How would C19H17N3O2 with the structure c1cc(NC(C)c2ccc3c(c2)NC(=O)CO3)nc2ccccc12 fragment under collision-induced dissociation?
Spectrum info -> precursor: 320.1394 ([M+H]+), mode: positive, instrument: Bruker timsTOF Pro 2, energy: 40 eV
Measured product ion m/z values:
# large (30-100%)
176.0715
# medium (5-30%)
91.0548, 106.0658, 119.0497, 120.0815, 128.0502, 145.0769, 148.0766
